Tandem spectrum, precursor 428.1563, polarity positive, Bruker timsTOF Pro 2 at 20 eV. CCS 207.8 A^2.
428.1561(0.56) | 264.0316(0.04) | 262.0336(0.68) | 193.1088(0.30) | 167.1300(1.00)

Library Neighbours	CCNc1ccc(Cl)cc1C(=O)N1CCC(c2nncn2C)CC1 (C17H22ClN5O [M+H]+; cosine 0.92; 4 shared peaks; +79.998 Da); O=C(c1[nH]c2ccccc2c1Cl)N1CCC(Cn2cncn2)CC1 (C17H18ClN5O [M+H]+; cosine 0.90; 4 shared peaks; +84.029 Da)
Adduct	[M+H]+
Formula	C21H22FN5O2S
Precursor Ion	C21H23FN5O2S+
Smiles	Cc1nc(C2CCCN(C(=O)c3sc(NC(=O)c4cccc(F)c4)cc3C)C2)n[nH]1
